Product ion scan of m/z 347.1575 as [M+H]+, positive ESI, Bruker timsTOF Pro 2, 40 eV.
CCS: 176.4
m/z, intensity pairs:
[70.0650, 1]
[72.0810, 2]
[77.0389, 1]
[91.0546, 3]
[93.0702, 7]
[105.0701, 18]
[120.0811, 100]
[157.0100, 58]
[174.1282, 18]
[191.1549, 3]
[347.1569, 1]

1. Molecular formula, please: C19H20F2N2O2
2. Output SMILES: O=C(NCc1ccccc1CN1CCCC1)c1c(O)cc(F)cc1F
